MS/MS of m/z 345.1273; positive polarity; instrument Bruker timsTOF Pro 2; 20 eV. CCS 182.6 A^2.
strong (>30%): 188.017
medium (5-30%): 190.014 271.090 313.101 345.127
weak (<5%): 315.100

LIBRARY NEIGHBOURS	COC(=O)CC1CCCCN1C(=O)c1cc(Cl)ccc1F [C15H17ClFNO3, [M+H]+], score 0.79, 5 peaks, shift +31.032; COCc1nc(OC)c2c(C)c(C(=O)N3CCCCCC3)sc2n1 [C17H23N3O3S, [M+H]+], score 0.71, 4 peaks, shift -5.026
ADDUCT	[M+H]+
NEUTRAL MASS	344.1195
FORMULA	C18H20N2O3S
SMILES	COC(=O)CC1CCCCN1C(=O)c1ccc(-c2cscn2)cc1
